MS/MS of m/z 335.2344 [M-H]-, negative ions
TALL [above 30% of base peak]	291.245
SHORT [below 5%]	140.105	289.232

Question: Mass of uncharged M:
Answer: 336.2413
Question: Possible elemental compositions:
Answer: C19H32N2O3 (+1.1 ppm), C17H34F2N2S (+1.8 ppm), C13H33N6O2P (+4.2 ppm), C19H32F4 (-7.0 ppm), C15H28N8O (+9.1 ppm); 16 CHNOPSFCl formulas within 10 ppm
Question: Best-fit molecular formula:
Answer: C19H32N2O3
Question: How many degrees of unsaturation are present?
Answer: 5
Question: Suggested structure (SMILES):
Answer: O=C(O)C1(C(=O)NCC2CCN(CC3CC3)CC2)CCCCCC1
Question: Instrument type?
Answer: Bruker timsTOF Pro 2
Question: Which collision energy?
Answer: 20 eV
Question: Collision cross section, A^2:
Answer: 193.7
